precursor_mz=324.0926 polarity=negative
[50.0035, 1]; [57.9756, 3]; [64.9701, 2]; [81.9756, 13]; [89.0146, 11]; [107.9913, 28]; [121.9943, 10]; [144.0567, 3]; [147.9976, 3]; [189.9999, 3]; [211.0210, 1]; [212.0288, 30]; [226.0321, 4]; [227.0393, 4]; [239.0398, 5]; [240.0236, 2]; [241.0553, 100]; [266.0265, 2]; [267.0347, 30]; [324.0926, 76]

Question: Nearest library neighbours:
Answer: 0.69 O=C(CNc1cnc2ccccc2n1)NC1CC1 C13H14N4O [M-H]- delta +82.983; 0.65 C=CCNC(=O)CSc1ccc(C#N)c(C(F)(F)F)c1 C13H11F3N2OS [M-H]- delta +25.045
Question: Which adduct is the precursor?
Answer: [M-H]-
Question: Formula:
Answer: C16H15N5OS
Question: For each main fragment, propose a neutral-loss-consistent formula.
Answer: 267.0347 C13H7N4OS-; 241.0553 C12H9N4S-; 239.0398 C12H7N4S-; 227.0393 C11H7N4S-; 212.0288 C11H6N3S-
Question: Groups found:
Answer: amide, pyridine, thiophene, pyrimidine
Question: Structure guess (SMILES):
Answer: O=C(CNc1nc(-c2ccccn2)nc2sccc12)NC1CC1
Question: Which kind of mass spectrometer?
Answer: Orbitrap ID-X, MSn scans merged into one pseudo-MS2
Question: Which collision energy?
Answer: merged NCE 20/30/40/60
